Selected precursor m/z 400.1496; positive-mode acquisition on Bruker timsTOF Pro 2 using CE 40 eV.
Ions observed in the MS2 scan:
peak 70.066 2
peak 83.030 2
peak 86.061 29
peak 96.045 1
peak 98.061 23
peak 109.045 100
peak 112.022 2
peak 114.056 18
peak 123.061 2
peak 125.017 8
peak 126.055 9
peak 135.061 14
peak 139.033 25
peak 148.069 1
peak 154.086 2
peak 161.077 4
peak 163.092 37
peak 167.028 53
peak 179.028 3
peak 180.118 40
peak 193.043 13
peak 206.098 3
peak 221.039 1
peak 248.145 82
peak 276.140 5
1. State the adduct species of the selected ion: [M+H]+
2. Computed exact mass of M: 399.1417
3. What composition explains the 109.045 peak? C7H6F+
4. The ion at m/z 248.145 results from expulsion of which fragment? C6H4N2OS
5. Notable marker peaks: 109.045 = fluorobenzyl
6. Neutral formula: C21H22FN3O2S
7. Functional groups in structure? amide; benzene ring; pyrrolidine; thiophene; aryl fluoride
8. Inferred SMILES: O=C(CCCc1nc(-c2cccs2)no1)N1CCCC1Cc1ccc(F)cc1
9. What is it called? 1-{2-[(4-fluorophenyl)methyl]pyrrolidin-1-yl}-4-[3-(thiophen-2-yl)-1,2,4-oxadiazol-5-yl]butan-1-one
